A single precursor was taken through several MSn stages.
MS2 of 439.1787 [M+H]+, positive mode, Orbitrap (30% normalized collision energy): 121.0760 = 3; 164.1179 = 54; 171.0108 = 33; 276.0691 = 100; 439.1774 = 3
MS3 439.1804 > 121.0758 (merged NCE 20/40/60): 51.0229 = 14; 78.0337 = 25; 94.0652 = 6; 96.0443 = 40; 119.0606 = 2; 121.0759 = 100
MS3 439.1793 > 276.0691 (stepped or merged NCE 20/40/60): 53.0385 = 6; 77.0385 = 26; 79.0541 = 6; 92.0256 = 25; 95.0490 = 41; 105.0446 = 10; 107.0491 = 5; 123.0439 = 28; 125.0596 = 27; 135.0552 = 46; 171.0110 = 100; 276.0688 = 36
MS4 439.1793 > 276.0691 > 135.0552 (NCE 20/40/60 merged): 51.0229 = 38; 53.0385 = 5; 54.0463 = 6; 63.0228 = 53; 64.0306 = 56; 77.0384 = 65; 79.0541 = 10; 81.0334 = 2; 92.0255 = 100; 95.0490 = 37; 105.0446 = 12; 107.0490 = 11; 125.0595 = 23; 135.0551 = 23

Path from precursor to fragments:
C23H27N4O3S+ -(C16H18N2O3S)-> C7H9N2+
C23H27N4O3S+ -(C9H13N3)-> C14H14NO3S+
formula	C23H26N4O3S
smiles	COc1ccc(S(=O)(=O)Nc2ccc(CN3CCN(c4ccccn4)CC3)cc2)cc1
